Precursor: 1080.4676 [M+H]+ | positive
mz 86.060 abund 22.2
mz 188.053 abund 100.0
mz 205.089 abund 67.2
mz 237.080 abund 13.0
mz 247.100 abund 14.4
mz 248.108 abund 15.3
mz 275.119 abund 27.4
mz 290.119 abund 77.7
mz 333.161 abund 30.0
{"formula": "C57H70ClN7O10S", "fragments": "188.053 C11H10NS+, 86.060 C4H8NO+", "smiles": "CC(=O)N1c2ccc(-c3ccc(C(=O)NCCOCCOCCOCCOCC(=O)NC(C(=O)N4CC(O)CC4C(=O)NCc4ccc(-c5scnc5C)cc4)C(C)(C)C)cc3)cc2C(Nc2ccc(Cl)cc2)CC1C", "name": "MZP-55", "instrument": "Orbitrap ID-X", "collision_energy": "60% (normalized)"}
